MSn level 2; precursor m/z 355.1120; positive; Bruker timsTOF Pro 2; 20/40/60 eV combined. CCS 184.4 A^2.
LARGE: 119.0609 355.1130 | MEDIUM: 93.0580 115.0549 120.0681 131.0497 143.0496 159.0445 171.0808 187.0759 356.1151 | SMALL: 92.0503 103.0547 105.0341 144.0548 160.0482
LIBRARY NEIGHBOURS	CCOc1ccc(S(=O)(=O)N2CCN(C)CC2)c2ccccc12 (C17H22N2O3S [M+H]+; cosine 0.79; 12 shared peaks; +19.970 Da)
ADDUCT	[M+H]+
CANDIDATE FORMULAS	C19H18N2O3S (+2.6 ppm), C11H14F4N6O3 (-4.6 ppm), C20H19O4P (+7.4 ppm), C19H21ClF2S (+7.5 ppm); 108 CHNOPSFCl formulas within 10 ppm
FORMULA	C19H18N2O3S
RDBE	12
SMILES	CCOc1ccc(S(=O)(=O)N2CCc3cnccc32)c2ccccc12
